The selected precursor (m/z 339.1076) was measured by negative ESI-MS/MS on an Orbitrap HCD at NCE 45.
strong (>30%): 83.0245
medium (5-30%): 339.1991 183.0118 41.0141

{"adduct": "[M-H]-", "neutral_mass": "340.1147", "formula": "C15H15F3N4O2", "precursor_ion": "C15H14F3N4O2-", "fragments": "83.0245 C3H3N2O-; 41.0141 CHN2-", "smiles": "Cc1nc(C2(NC(=O)c3ccc(C(F)(F)F)nc3)CCCC2)no1"}
